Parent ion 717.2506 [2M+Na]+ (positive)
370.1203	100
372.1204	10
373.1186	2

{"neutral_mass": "347.1304", "formula": "C17H21N3O3S", "instrument": "Bruker timsTOF Pro 2", "collision_energy": "20 eV", "ccs": "262.0"}
